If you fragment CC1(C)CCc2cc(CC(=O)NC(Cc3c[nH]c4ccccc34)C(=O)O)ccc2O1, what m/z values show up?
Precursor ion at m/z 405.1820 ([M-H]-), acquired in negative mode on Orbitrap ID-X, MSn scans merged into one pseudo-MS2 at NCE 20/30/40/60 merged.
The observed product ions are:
203.0812|100 C11H11N2O2-; 116.0501|83 C8H6N-; 74.0243|47 C2H4NO2-
142.0656|26 C10H8N-; 405.1794|19 C24H25N2O4-; 159.0921|16 C10H11N2-
72.0086|6 C2H2NO2-; 186.0551|3 C11H8NO2-; 130.0656|3 C9H8N-
